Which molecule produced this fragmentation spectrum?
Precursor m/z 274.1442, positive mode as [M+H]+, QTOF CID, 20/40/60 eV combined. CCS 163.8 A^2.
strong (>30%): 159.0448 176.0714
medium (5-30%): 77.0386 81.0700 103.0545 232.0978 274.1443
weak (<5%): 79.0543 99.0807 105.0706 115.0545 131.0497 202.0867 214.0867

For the [M+H]+ case the neutral comes to 274.1442 - 1.0073 = 273.1369 Da.
A 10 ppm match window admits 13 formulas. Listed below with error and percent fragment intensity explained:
C9H19N7OS -0.9 ppm, 96%
C16H19NO3 +1.6 ppm, 100%
C9H16FN7O2 +7.2 ppm, 96%
Best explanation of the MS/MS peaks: C16H19NO3 (+1.6 ppm, RDBE 8).
Fragment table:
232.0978 C13H14NO3+, loss of C3H6
176.0714 C10H10NO2+, loss of C6H10O
159.0448 C10H7O2+, loss of C6H13NO
131.0497 C9H7O+, loss of C7H13NO2
103.0545 C8H7+, loss of C8H13NO3
81.0700 C6H9+, loss of C10H11NO3
77.0386 C6H5+, loss of C10H15NO3; phenyl
Structure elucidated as Cc1c(C(=O)NC2CCOC(C)C2)oc2ccccc12; its formula is C16H19NO3.
